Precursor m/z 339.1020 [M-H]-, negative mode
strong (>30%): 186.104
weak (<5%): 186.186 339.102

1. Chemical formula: C18H17ClN4O
2. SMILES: O=C(Nc1ccc(Cl)cc1)N1CCCC1c1nc2ccccc2[nH]1
3. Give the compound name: 2-(1H-1,3-benzodiazol-2-yl)-N-(4-chlorophenyl)pyrrolidine-1-carboxamide
4. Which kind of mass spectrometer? Bruker timsTOF Pro 2
5. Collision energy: 20 eV
6. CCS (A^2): 181.6
